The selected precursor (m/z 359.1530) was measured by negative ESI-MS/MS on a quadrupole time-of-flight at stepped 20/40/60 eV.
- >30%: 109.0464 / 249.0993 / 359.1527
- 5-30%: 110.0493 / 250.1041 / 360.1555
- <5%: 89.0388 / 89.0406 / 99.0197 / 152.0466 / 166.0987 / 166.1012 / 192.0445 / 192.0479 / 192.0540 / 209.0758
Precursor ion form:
[M-H]-
Formula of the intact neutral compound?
C18H21FN4O3
Connectivity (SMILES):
Cc1noc(C2CCN(C(=O)CNC(=O)Cc3cccc(F)c3)CC2)n1
